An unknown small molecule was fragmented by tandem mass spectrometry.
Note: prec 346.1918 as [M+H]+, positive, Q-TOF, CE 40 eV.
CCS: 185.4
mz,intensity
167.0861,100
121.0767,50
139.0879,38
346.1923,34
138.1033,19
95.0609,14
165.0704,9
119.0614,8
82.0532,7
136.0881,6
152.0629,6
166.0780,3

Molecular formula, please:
C22H23N3O
SMILES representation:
O=C(CC(c1ccccc1)c1ccccc1)NC1CCc2nccn2C1
